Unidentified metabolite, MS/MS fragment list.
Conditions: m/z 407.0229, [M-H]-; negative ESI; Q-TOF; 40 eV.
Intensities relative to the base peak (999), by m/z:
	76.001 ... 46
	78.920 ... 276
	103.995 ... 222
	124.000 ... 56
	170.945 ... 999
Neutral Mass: 408.0296
Precursor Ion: C15H15BrF3N2O3-
Fragments: 170.945 C6H4BrO-, 124.000 C3HF3NO-, 103.995 C3F2NO-, 78.920 Br-, 76.001 C2F2N-
Diagnostic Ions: 78.920 = bromide
Formula: C15H16BrF3N2O3
Rdbe: 7
Groups: amide, benzene ring, piperidine, trifluoromethyl, aryl bromide
Smiles: O=C(NCC(F)(F)F)C(=O)N1CCC(Oc2cccc(Br)c2)CC1
